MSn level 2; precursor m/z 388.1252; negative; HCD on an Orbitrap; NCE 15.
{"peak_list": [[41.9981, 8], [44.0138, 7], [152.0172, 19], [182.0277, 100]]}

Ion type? [M-H]-
Molecular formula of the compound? C18H20FN5O2S
What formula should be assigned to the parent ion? C18H19FN5O2S-
Exercise: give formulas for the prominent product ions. 182.0277 C8H8NO2S-; 152.0172 C7H6NOS-; 44.0138 CH2NO-; 41.9981 CNO-
Diagnostic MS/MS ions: 41.9981 = cyanate
What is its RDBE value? 11
Structure, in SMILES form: Cc1c(NC(=O)NC(CCO)c2cccs2)nnn1Cc1ccccc1F
